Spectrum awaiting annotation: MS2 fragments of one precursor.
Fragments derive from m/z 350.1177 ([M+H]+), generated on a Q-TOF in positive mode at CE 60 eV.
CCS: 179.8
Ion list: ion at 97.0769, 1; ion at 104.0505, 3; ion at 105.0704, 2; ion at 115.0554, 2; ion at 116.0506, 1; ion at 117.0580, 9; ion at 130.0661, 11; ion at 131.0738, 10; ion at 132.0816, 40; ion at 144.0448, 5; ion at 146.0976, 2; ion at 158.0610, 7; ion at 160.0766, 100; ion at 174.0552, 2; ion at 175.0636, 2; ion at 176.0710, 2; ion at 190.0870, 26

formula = C16H19N3O4S
groups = ester, methoxy, aniline nitrogen, sulfonamide, benzene ring, imidazole
smiles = COC(=O)c1ccc2c(c1)CCCN2S(=O)(=O)c1cn(C)c(C)n1
